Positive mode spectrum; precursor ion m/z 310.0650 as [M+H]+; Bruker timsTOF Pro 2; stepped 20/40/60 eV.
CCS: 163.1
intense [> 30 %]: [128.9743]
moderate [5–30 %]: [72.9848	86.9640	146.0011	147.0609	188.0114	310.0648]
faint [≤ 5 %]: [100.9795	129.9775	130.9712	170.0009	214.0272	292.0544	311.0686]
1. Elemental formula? C15H13ClFNO3
2. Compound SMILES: Clc1occc1C(=O)N1CC(O)CC1c1ccc(F)cc1
